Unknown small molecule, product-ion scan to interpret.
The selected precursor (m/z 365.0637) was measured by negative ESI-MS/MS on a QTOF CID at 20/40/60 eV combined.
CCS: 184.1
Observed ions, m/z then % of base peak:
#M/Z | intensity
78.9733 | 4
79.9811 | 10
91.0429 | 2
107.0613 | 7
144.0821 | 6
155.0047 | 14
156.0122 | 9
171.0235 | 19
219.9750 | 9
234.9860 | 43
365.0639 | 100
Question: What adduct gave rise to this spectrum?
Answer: [M-H]-
Question: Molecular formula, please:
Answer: C16H18N2O4S2
Question: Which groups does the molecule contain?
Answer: sulfonamide; benzene ring
Question: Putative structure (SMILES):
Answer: Cc1ccc2c(c1)CCC2NS(=O)(=O)c1cccc(S(N)(=O)=O)c1
